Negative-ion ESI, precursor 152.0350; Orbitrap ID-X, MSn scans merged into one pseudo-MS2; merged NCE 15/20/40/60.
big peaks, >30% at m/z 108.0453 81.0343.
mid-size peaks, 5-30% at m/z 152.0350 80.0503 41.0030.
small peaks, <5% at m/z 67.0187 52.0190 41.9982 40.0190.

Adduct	[M-H]-
Formula	C7H7NO3
Precursor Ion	C7H6NO3-
Smiles	O=C(O)c1ocnc1C1CC1
Name	4-cyclopropyl-1,3-oxazole-5-carboxylic acid
